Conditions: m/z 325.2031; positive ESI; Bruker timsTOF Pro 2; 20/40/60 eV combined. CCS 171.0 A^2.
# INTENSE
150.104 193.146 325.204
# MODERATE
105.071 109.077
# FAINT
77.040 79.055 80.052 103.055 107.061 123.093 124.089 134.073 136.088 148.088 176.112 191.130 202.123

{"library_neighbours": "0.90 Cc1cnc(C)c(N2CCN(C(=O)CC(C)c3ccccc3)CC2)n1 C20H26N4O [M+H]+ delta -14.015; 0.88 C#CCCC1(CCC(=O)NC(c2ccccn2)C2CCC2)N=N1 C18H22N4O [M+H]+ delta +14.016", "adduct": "[M+H]+", "candidate_formulas": "C19H24N4O (+2.5 ppm), C17H29N2O2P (-2.6 ppm), C13H26F2N4O3 (-4.5 ppm); 24 CHNOPSFCl formulas within 10 ppm", "formula": "C19H24N4O", "smiles": "Cc1ccccc1CC(=O)N1CCN(c2nc(C)cnc2C)CC1"}
